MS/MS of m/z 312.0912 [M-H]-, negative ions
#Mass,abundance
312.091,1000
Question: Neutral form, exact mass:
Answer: 313.0984
Question: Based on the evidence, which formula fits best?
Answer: C14H19NO5S
Question: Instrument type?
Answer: Orbitrap ID-X
Question: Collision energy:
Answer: NCE 20%
